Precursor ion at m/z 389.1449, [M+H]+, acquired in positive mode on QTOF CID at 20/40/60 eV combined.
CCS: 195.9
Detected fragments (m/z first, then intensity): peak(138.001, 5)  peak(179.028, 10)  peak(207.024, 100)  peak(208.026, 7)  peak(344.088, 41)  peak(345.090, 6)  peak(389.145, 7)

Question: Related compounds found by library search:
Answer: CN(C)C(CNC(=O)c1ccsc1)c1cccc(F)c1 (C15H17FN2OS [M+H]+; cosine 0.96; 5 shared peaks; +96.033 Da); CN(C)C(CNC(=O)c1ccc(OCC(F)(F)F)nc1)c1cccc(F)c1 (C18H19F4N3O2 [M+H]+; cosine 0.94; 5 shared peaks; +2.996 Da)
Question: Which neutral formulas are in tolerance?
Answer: C19H21FN4O2S (+1.8 ppm), C19H30ClO2PS (-4.2 ppm), C15H23F3O8 (+8.0 ppm); 128 CHNOPSFCl formulas within 10 ppm
Question: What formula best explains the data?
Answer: C19H21FN4O2S
Question: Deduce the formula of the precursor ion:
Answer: C19H22FN4O2S+
Question: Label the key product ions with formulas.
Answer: 344.088 C17H15FN3O2S+
Question: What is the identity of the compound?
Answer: N-[2-(dimethylamino)-2-(3-fluorophenyl)ethyl]-3,5-dimethyl-4-oxo-3H,4H-thieno[2,3-d]pyrimidine-6-carboxamide
Question: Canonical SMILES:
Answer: Cc1c(C(=O)NCC(c2cccc(F)c2)N(C)C)sc2ncn(C)c(=O)c12
